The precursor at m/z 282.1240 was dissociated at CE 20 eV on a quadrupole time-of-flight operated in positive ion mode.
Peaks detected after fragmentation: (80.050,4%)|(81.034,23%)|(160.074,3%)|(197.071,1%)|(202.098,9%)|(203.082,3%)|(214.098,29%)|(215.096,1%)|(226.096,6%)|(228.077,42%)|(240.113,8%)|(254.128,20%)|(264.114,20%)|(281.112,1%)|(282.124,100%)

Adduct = [M+H-CH3OH]+
Formula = C17H19N3O3
Smiles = C(OC)(c1nc(-c2cccc(N3CCCC3=O)c2)no1)C1CC1
